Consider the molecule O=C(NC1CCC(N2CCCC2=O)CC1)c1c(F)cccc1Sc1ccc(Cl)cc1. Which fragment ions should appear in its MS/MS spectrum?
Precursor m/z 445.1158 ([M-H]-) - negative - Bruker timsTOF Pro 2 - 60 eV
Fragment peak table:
m/z (Th) | rel_int | Ion
127.002 | 292 | C6H4FS-
142.972 | 1000 | 
142.975 | 286 | 
150.999 | 75 | 
201.023 | 119 | 
214.972 | 217 | C12H4ClS-
234.976 | 121 | 
234.983 | 51 | 
236.993 | 493 | 
237.001 | 78 | 
Ion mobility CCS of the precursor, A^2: 215.2
